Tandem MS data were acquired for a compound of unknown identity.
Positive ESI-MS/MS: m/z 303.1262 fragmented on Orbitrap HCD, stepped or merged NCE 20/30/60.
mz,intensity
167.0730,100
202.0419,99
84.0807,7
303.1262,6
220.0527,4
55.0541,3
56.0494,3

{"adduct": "[M+H]+", "formula": "C17H19ClN2O", "smiles": "Clc1ccc(C(OC2CCNCC2)c2ccccn2)cc1"}
